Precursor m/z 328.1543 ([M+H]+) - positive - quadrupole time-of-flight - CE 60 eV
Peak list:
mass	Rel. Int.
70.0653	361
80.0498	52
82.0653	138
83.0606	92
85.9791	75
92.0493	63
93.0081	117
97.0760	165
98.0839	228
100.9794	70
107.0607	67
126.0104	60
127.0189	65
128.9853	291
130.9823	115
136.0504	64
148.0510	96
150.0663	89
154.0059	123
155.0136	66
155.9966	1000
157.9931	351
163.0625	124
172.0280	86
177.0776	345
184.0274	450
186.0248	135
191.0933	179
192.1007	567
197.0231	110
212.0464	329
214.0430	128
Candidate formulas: C19H21NO4 (-0.1 ppm), C11H23ClFN5O3 (-1.0 ppm), C14H22ClN5O2 (+2.5 ppm), C13H30NO2PS2 (+4.5 ppm), C14H27F2NOS2 (-9.7 ppm); 41 CHNOPSFCl formulas within 10 ppm. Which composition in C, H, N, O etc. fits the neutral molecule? C14H22ClN5O2. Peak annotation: 184.0274 C7H7ClN3O+; 155.9966 C5H3ClN3O+; 70.0653 C4H8N+. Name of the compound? 2-[4-(5-chloro-6-oxo-1,6-dihydropyridazin-4-yl)piperazin-1-yl]-N-(2-methylpropyl)acetamide. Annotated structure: CC(C)CNC(=O)CN1CCN(c2cn[nH]c(=O)c2Cl)CC1.
